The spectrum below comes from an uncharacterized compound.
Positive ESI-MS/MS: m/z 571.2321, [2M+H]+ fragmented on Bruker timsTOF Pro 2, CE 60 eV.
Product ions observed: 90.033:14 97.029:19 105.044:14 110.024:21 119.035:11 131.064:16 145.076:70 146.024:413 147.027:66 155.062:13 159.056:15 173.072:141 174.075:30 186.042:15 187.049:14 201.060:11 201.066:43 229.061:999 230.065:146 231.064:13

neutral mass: 285.1113
precursor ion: C30H31N6O6+
fragments: 229.061 C12H9N2O3+, 201.066 C11H9N2O2+, 173.072 C10H9N2O+, 146.024 C8H4NO2+, 145.076 C9H9N2+
formula: C15H15N3O3
rdbe: 10
groups: amide, benzene ring
smiles: Cc1cc(C(=O)Nc2cccc(C(=O)NC3CC3)c2)no1
